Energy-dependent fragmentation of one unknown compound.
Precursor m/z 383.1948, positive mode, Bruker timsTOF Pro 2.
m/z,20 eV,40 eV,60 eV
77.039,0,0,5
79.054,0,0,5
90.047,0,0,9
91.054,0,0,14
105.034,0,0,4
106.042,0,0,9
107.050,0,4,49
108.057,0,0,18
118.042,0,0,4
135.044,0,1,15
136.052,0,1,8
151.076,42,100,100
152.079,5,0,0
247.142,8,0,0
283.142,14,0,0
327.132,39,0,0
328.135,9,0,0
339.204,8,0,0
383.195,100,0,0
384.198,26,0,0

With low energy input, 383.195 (C20H28N2NaO4+) is the prominent product ion; with high energy input, 151.076 (C9H11O2+) is.
1. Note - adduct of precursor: [M+Na]+
2. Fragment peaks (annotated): 327.132 C16H20N2NaO4+, 283.142 C15H20N2NaO2+, 151.076 C9H11O2+, 135.044 C8H7O2+, 108.057 C7H8O+, 107.050 C7H7O+, 91.054 C7H7+
3. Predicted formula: C20H28N2O4
4. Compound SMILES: COc1ccc(COC(=O)c2cc(C(C)C)n(C(C)(C)C)n2)cc1OC
